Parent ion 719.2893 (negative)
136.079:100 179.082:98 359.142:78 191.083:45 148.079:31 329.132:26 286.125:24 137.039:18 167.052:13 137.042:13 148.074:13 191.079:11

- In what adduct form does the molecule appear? [2M-H]-
- Top-ranked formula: C19H21FN2O4
- Interpreted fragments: 359.142 C19H20FN2O4-; 286.125 C17H17FNO2-; 191.083 C10H11N2O2-; 179.082 C9H11N2O2-
- What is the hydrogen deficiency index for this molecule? 10
- Detected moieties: phenol; urea; benzene ring; aryl fluoride
- Output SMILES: CN(Cc1cccc(O)c1)C(=O)NCCc1cc(F)cc2c1OCOC2
- Which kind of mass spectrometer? Bruker timsTOF Pro 2
- Collision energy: 60 eV
- Collision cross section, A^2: 253.8
